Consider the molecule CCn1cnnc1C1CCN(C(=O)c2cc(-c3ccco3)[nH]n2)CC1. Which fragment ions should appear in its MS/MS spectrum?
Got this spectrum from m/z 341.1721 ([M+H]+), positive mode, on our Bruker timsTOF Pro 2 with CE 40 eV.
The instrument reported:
82.0663 (32); 98.0723 (32); 105.0344 (35); 106.0296 (33); 133.0406 (21); 136.0882 (23); 153.1144 (36); 161.0353 (682); 164.1188 (59); 179.1303 (48); 181.1455 (1000)
CCS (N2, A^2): 181.5
